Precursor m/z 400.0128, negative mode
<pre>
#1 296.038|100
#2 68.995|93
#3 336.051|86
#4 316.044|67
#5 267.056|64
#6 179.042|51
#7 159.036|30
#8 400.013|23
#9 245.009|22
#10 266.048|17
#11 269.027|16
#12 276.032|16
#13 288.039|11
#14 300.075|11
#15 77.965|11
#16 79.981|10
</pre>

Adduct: [M-H]-
Formula: C16H11ClF3N3O2S
Precursor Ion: C16H10ClF3N3O2S-
Class: Organoheterocyclic compounds > Azoles > Pyrazoles
Groups: sulfonamide; benzene ring; pyrazole; trifluoromethyl; aryl chloride
Smiles: NS(=O)(=O)c1ccc(-n2nc(C(F)(F)F)cc2-c2ccc(Cl)cc2)cc1
Instrument: Orbitrap ID-X
Collision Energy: 45% (normalized)
